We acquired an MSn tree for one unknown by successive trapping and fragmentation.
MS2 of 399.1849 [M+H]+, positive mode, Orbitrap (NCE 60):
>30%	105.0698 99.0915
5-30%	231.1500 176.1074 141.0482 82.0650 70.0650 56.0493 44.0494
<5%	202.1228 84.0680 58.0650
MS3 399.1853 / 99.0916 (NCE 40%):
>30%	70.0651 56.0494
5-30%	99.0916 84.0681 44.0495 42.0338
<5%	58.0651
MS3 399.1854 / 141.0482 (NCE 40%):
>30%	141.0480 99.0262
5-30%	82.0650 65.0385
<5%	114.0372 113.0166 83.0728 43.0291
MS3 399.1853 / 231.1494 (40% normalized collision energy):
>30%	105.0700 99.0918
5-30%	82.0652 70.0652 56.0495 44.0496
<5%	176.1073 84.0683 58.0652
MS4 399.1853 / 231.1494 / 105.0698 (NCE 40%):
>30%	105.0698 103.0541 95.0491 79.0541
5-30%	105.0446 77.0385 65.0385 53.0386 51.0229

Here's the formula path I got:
C21H27N4O2S+, minus C16H16N2O2S gives C5H11N2+
C21H27N4O2S+, minus C15H18N2O2 gives C6H9N2S+
C21H27N4O2S+, minus C7H8N2OS gives C14H19N2O+, minus C6H10N2O gives C8H9+
Formula: C21H26N4O2S
Smiles: Cc1ccc(CC(=O)N2CCN(CC(=O)Nc3nc4c(s3)CCC4)CC2)cc1
